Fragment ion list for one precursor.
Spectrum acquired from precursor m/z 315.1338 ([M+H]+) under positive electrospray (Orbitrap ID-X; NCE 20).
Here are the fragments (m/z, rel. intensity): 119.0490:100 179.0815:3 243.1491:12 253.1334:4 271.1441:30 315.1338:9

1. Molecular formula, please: C17H18N2O4
2. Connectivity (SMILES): Cc1ccc(C(=O)N2CCC(c3ocnc3C(=O)O)CC2)cc1
